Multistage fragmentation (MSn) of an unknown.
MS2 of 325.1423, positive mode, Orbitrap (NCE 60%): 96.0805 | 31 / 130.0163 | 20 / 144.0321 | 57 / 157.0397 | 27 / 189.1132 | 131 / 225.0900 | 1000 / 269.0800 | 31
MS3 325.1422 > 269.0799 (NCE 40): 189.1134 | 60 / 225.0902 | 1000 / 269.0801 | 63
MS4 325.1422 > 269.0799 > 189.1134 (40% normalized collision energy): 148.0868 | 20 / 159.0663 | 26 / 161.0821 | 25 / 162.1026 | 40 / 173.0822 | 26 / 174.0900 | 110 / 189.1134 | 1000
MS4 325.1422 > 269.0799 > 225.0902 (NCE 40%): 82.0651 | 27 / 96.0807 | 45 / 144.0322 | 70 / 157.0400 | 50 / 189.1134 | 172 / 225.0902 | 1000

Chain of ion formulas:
C15H22ClN4O2+ -(C4H8)-> C11H14ClN4O2+ -(CHClO2)-> C10H13N4+
C15H22ClN4O2+ -(C4H8)-> C11H14ClN4O2+ -(CO2)-> C10H14ClN4+
adduct: [M+H]+
formula: C15H21ClN4O2
smiles: CC(C)(C)OC(=O)N1C2CCC1CN(c1ccnc(Cl)n1)C2
